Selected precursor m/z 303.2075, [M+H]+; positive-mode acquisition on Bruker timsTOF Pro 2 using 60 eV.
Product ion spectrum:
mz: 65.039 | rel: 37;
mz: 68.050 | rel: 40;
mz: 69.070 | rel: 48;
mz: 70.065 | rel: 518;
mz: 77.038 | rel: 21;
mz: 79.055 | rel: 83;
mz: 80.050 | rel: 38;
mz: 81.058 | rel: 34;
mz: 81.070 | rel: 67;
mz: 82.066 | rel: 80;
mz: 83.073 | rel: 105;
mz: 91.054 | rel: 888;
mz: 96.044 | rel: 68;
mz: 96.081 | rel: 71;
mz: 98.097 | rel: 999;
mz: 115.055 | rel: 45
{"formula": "C18H26N2O2", "smiles": "CC1(O)CCCN(C(=O)NCC2(c3ccccc3)CCC2)C1"}
